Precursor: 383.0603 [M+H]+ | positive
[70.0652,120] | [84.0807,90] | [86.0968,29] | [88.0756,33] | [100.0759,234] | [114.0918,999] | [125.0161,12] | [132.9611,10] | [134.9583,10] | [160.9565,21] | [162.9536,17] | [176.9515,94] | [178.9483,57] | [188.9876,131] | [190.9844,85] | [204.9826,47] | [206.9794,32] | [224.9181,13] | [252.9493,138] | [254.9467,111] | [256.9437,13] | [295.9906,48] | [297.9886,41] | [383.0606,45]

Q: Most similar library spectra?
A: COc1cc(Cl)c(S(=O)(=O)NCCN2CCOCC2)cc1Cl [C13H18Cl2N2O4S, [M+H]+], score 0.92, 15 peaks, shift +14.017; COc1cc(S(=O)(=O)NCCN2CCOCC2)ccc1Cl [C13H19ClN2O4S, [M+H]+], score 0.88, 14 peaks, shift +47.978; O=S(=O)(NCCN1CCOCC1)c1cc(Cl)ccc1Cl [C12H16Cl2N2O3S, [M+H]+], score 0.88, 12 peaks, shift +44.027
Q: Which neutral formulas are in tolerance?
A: C17H19Cl2F3S (-1.7 ppm), C14H20Cl2N2O4S (+2.5 ppm), C11H15ClF4N2O6 (-6.4 ppm), C20H9F3N2O3 (-9.2 ppm); 204 CHNOPSFCl formulas within 10 ppm
Q: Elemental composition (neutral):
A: C14H20Cl2N2O4S
Q: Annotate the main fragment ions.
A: 252.9493 C8H7Cl2O3S+, 188.9876 C8H7Cl2O+, 114.0918 C6H12NO+, 100.0759 C5H10NO+, 70.0652 C4H8N+
Q: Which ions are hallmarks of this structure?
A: 100.0759 = methylene-morpholinium
Q: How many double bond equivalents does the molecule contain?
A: 5
Q: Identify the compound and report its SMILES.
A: CCOc1cc(Cl)c(S(=O)(=O)NCCN2CCOCC2)cc1Cl
Q: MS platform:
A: Bruker timsTOF Pro 2
Q: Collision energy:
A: 40 eV
Q: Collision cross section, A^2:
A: 185.9
